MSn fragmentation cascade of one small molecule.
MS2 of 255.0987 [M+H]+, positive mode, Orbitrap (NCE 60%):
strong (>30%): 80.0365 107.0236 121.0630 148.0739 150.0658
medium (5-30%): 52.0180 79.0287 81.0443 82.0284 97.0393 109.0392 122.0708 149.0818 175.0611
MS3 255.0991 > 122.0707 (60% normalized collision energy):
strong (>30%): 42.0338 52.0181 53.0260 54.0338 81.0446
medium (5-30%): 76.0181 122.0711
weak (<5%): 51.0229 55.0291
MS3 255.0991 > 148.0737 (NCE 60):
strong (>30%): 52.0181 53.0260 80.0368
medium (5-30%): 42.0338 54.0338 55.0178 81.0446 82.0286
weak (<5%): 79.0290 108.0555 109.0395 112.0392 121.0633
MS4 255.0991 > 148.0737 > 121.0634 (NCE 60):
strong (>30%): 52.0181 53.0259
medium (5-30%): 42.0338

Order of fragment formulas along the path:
C12H11N6O+ -(C5H3N2O)-> C7H8N4+ -(CHN)-> C6H7N3+
Formula	C12H10N6O
Smiles	Cc1nc2ccc(NC(=O)c3cncnc3)cn2n1
